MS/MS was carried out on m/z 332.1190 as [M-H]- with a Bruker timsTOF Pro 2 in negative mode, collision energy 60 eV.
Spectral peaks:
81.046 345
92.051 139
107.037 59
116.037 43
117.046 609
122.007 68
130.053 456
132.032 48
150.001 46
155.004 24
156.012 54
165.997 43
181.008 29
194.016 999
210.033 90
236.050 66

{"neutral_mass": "333.1259", "formula": "C15H19N5O2S", "precursor_ion": "C15H18N5O2S-", "smiles": "Cc1cnn(CC(C)NCC2=Nc3ccccc3S(=O)(=O)N2)c1", "name": "3-({[1-(4-methyl-1H-pyrazol-1-yl)propan-2-yl]amino}methyl)-2H-1lambda6,2,4-benzothiadiazine-1,1-dione"}
